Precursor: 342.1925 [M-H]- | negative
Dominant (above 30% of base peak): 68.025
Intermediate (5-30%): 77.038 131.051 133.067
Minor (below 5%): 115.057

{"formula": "C18H25N5O2", "fragments": "131.051 C9H7O-; 77.038 C6H5-; 68.025 C2H2N3-", "smiles": "CC(Cn1cncn1)NC(=O)N1CCOC(CCc2ccccc2)C1", "instrument": "Bruker timsTOF Pro 2", "collision_energy": "60 eV", "ccs": "189.3"}
